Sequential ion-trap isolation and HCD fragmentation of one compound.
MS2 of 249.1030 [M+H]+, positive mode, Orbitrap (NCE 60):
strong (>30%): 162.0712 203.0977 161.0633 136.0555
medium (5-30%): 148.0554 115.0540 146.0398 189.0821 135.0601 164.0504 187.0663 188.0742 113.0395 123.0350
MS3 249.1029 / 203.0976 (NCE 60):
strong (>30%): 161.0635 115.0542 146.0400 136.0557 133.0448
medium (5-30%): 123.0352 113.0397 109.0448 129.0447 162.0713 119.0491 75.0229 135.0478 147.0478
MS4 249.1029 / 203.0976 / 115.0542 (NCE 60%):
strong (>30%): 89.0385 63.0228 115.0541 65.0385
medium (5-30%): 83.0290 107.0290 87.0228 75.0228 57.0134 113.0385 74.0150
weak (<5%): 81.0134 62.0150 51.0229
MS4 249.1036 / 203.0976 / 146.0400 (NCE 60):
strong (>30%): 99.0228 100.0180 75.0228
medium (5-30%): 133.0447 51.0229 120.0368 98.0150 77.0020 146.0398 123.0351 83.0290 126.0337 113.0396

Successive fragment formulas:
C13H14FN2O2+, minus CH2O2 gives C12H12FN2+, minus C3H7N gives C9H5FN+
formula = C13H13FN2O2
smiles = Cc1nn(-c2ccc(F)cc2)c(C)c1CC(=O)O
